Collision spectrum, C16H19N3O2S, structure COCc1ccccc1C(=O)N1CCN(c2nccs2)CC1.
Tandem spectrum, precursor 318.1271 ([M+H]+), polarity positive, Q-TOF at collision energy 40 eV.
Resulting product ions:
strong (>30%): 149.060 [C9H9O2+] 119.049 [C8H7O+] 91.054 [C7H7+]
medium (5-30%): 153.049 [C7H9N2S+] 160.076 [C10H10NO+]
weak (<5%): 154.048 132.045 [C8H6NO+] 111.001 [C4H3N2S+]
Collision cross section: 165.8
